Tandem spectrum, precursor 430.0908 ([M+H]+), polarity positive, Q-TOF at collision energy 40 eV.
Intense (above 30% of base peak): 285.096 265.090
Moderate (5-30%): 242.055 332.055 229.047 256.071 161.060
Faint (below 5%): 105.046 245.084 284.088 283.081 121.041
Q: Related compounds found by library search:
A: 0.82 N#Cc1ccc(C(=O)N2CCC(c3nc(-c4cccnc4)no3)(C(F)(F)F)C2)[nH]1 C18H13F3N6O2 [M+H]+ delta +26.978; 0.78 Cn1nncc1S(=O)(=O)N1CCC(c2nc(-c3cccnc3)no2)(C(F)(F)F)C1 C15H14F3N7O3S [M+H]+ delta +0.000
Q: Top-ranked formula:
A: C15H14F3N7O3S
Q: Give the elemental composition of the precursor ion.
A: C15H15F3N7O3S+
Q: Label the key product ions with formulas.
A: 332.055 C12H10N7O3S+; 285.096 C12H12F3N4O+; 265.090 C12H11F2N4O+
Q: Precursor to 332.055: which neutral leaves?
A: C3H5F3
Q: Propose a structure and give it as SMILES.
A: c1(C2(C(F)(F)F)CCN(S(=O)(=O)c3cnnn3C)C2)nc(-c2ccncc2)no1
